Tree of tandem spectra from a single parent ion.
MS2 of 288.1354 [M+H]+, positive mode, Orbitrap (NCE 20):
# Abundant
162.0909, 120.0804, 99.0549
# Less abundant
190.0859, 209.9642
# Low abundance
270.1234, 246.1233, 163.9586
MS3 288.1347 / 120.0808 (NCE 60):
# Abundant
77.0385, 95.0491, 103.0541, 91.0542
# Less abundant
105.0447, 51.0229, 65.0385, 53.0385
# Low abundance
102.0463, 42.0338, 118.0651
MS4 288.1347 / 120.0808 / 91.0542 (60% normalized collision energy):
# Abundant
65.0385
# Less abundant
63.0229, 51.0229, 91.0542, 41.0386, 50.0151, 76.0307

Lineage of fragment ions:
C15H18N3O3+, minus C7H8N2O3 gives C8H10N+, minus CH3N gives C7H7+
What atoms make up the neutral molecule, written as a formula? C15H17N3O3. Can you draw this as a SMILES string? CC(=O)NC(Cc1ccccc1)C(=O)Nc1cc(C)on1.
